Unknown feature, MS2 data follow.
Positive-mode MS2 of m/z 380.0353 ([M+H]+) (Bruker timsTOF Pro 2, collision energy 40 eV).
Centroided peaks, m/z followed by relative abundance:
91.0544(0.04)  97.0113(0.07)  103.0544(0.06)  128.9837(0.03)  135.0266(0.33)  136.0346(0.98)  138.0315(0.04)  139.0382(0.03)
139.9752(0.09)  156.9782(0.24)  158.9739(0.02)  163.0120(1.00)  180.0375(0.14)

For [M+H]+ the neutral molecule weighs 380.0353 - 1.0073 = 379.0280.
Even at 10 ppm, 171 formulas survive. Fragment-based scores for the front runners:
C16H14NO6PS +0.2 ppm, 100%
C9H9F4N3O9 +1.4 ppm, 100%
C13H12F3N3O3S2 +2.1 ppm, 100%
Fragments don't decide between C13H12F3N3O3S2 and C9H9F4N3O9 here. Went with C13H12F3N3O3S2 (+2.1 ppm, RDBE 8).
Interpretation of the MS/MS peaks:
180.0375 C5H5F3N3O+, loss of C8H8O2S2
163.0120 C5H2F3N2O+, loss of C8H11NO2S2
156.9782 C6H5OS2+, loss of C7H8F3N3O2
135.0266 C8H7S+, loss of C5H6F3N3O3S
Observed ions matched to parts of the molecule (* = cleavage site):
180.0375 *NC(=O)c1cc(C(F)(F)F)n[nH]1
163.0120 *C(=O)c1cc(C(F)(F)F)n[nH]1
The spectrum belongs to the C13H12F3N3O3S2 compound CC1CC(NC(=O)c2cc(C(F)(F)F)n[nH]2)c2ccsc2S1(=O)=O.
